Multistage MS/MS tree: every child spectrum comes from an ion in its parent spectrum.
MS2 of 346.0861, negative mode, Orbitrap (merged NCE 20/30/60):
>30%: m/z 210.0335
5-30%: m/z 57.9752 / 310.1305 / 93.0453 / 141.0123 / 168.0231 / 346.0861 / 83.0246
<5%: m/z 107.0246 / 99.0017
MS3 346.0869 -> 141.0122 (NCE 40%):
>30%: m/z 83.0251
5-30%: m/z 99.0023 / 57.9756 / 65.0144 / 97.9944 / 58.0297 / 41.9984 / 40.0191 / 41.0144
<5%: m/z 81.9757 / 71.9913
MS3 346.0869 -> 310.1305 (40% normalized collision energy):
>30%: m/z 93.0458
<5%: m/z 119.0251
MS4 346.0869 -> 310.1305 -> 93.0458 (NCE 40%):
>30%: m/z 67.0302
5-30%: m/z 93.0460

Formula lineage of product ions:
C16H16N3O4S- -(C11H11NO3)-> C5H5N2OS-
{"adduct": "[M-H]-", "formula": "C16H17N3O4S", "smiles": "COc1ccc2c(c1)OCCN(C(=O)c1csc(NC(C)=O)n1)C2"}
